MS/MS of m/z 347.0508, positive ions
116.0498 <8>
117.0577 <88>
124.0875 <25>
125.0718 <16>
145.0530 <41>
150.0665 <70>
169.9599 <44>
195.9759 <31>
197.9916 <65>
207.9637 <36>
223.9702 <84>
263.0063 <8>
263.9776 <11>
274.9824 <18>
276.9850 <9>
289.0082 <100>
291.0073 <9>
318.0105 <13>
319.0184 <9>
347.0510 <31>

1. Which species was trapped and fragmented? [M+H]+
2. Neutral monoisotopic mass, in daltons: 346.0429
3. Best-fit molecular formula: C15H15BrN4O
4. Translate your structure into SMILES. CCc1ncc(NC(=O)c2cc(Br)cnc2C2CC2)cn1
5. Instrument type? Bruker timsTOF Pro 2
6. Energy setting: 40 eV
7. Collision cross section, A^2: 179.2
